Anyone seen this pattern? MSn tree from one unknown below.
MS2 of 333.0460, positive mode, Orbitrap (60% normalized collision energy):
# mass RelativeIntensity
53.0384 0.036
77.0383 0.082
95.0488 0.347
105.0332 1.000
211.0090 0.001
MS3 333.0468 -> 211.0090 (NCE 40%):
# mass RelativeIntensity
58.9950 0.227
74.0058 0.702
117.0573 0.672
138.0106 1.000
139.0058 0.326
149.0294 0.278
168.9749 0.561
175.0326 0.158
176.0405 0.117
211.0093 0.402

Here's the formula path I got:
C16H14ClN2O2S+ -(C7H6O2)-> C9H8ClN2S+
1. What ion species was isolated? [M+H]+
2. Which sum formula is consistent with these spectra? C16H13ClN2O2S
3. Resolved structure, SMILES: O=C(c1ccccc1)N1CC(O)N(c2ccc(Cl)cc2)C1=S
